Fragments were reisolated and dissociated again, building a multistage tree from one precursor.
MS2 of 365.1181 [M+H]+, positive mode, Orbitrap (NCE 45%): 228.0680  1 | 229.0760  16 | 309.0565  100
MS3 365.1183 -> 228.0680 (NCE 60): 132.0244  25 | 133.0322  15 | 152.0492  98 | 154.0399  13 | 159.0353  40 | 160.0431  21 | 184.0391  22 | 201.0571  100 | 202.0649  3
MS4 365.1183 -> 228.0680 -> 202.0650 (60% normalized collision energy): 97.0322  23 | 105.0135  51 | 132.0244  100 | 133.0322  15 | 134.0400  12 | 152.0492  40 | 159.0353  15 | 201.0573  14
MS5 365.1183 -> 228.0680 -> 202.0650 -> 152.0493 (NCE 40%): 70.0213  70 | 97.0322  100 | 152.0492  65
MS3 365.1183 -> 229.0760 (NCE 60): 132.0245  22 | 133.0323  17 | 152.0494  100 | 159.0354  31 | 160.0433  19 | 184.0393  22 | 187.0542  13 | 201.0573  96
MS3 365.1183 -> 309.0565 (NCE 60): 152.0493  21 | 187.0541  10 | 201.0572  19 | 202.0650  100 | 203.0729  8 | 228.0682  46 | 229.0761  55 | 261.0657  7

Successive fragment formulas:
C15H18FN6O2S+ -(C4H11NO2S)-> C11H7FN5+ -(CN)-> C10H7FN4+ -(C4H2)-> C6H5FN4+
C15H18FN6O2S+ -(C4H8)-> C11H10FN6O2S+
What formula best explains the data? C15H17FN6O2S. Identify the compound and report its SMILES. CC(C)(C)NS(=O)(=O)c1cncc(-c2cc(F)c3nc(N)nn3c2)c1.
